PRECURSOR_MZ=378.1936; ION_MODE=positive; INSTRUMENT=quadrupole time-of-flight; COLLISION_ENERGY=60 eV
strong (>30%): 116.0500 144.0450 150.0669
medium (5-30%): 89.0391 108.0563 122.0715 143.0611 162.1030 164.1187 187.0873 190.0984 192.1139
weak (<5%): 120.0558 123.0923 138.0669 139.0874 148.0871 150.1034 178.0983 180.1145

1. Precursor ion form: [M+H]+
2. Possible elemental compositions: C15H28ClF4N3O (+1.6 ppm), C21H23N5O2 (+3.0 ppm), C18H29F2NO3S (+7.2 ppm), C18H24F5N3 (-7.2 ppm); 58 CHNOPSFCl formulas within 10 ppm
3. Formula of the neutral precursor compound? C21H23N5O2
4. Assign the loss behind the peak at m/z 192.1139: C11H10N2O
5. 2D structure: c1cnc(N2CCCC2)nc1C1CN(C(=O)c2cc3ccccc3[nH]2)CCO1
6. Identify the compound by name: 2-{2-[2-(pyrrolidin-1-yl)pyrimidin-4-yl]morpholine-4-carbonyl}-1H-indole
